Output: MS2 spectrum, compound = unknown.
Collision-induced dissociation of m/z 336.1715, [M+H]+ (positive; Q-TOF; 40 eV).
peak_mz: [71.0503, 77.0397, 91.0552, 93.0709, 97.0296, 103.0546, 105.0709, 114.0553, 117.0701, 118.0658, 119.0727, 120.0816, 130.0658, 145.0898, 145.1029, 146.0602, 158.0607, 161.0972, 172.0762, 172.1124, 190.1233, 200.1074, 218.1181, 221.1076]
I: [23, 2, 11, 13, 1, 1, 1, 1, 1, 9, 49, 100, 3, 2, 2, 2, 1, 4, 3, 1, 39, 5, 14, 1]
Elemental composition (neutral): C20H21N3O2. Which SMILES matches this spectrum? O=C(NCc1ccc(Cn2cnc3ccccc32)cc1)C1CCCO1. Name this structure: N-({4-[(1H-1,3-benzodiazol-1-yl)methyl]phenyl}methyl)oxolane-2-carboxamide.
